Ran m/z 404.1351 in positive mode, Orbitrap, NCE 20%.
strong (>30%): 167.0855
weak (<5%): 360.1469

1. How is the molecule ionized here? [M+H]+
2. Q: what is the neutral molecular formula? C21H17N5O4
3. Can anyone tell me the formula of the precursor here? C21H18N5O4+
4. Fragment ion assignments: 167.0855 C13H11+
5. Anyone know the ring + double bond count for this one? 16
6. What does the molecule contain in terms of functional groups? carboxylic acid; carbamate; benzene ring; imidazole; pyrimidine
7. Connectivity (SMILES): O=C(O)Cn1cnc2c(NC(=O)OC(c3ccccc3)c3ccccc3)ncnc21
